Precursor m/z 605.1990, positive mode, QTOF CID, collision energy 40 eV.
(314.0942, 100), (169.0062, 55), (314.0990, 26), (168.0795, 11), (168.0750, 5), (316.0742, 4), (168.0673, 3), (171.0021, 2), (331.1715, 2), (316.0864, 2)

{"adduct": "[2M+Na]+", "neutral_mass": "291.1041", "formula": "C14H17N3O2S", "groups": "amide, thioether, benzene ring", "smiles": "CNC(=O)CSc1nnc(CC(C)c2ccccc2)o1"}
